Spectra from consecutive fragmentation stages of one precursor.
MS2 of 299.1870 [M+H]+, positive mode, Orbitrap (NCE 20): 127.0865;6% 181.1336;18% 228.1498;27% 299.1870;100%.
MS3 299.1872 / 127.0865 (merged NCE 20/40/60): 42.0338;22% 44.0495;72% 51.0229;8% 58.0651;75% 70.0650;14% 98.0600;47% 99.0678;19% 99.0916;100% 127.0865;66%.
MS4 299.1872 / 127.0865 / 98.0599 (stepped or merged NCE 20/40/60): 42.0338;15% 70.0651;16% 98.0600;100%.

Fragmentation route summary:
C17H23N4O+, minus C11H12N2 gives C6H11N2O+, minus CH3N gives C5H8NO+
FORMULA: C17H22N4O
SMILES: O=C1C(N2CCC(c3c[nH]c4ncccc34)CC2)CCN1C
